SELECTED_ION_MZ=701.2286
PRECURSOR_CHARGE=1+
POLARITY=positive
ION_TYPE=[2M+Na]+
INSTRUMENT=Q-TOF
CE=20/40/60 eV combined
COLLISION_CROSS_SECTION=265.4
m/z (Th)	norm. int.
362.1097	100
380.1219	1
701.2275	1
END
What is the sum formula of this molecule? C16H16F3N3O2.
